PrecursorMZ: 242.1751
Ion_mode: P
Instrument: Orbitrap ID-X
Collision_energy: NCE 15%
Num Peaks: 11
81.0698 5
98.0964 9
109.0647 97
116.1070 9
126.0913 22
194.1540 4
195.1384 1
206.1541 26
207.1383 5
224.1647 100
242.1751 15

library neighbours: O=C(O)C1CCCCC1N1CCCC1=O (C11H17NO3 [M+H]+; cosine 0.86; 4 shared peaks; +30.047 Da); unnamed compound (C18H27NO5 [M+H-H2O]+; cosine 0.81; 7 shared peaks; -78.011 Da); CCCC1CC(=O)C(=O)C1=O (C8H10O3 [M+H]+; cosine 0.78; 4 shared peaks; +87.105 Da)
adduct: [M+H]+
formula: C13H23NO3
fragments: 224.1647 C13H22NO2+, 207.1383 C13H19O2+, 206.1541 C13H20NO+, 126.0913 C7H12NO+, 116.1070 C6H14NO+, 109.0647 C7H9O+, 98.0964 C6H12N+, 81.0698 C6H9+
rdbe: 3
class: Lipids and lipid-like molecules > Fatty Acyls > Fatty amides
smiles: CC=CC=C(C)C(=O)NC(CO)C(C)(O)CC
